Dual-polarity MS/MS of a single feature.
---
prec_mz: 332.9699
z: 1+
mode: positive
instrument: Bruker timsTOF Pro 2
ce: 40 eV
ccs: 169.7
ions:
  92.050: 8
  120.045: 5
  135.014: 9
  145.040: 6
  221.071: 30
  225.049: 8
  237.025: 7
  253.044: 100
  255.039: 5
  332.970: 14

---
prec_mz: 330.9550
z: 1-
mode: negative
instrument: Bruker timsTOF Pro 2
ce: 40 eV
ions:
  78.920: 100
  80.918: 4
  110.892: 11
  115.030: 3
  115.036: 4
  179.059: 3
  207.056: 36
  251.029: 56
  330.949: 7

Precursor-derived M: 331.9626 from 332.9699 as [M+H]+; 331.9623 from 330.9550 as [M-H]-.
formula: C14H9BrN2OS
fragments: from the [M+H]+ precursor, 253.044 C14H9N2OS+, 237.025 C14H7NOS+, 225.049 C13H9N2S+, 145.040 C8H5N2O+
smiles: O=c1[nH]c(C=Cc2cc(Br)cs2)nc2ccccc12
